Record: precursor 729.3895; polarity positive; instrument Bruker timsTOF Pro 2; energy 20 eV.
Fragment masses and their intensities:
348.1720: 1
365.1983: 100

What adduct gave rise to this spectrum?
[2M+H]+
What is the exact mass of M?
364.1899
Provide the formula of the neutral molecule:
C21H24N4O2
Fragment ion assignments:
365.1983 C21H25N4O2+
2D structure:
N(C(=O)C1C2CC3CC(C2)CC1C3)c1ccc(-n2ccc(C(N)=O)n2)cc1
